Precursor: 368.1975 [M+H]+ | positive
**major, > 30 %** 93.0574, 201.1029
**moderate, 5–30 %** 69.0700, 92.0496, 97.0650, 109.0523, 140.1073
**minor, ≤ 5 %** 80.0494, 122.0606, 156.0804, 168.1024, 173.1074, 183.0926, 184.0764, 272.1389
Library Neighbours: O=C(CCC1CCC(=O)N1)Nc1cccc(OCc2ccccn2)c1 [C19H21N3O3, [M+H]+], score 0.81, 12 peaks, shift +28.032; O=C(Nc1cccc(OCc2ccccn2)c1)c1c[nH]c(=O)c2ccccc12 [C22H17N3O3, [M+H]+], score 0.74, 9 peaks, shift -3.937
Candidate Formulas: C18H26FN3O4 (-1.4 ppm), C21H25N3O3 (+1.7 ppm), C16H25F4N3O2 (+5.3 ppm), C21H25F4N (-5.7 ppm); 48 CHNOPSFCl formulas within 10 ppm
Formula: C21H25N3O3
Fragments: 201.1029 C12H13N2O+, 183.0926 C12H11N2+, 140.1073 C8H14NO+, 109.0523 C6H7NO+, 97.0650 C6H9O+, 93.0574 C6H7N+, 92.0496 C6H6N+, 69.0700 C5H9+
Smiles: CC(NC(=O)C1CCCC1)C(=O)Nc1cccc(OCc2ccccn2)c1
Instrument: Bruker timsTOF Pro 2
Collision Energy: 40 eV
Ccs: 189.4
